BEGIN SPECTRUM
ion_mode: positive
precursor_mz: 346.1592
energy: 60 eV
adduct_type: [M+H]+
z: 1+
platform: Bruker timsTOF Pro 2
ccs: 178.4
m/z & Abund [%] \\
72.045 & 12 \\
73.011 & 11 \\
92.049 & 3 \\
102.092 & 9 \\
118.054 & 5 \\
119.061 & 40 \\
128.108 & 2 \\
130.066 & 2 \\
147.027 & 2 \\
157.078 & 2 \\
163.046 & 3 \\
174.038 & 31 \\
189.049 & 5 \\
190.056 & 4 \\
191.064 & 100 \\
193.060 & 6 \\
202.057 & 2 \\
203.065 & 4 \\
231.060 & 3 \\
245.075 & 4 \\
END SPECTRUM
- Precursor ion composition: C18H24N3O2S+
- Going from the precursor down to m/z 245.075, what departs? C5H11NO
- Formula: C18H23N3O2S
- Predicted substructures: amide, benzene ring, thiazole
- Proposed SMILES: Cc1csc(-c2cccc(NC(=O)CCNC(=O)C(C)(C)C)c2)n1
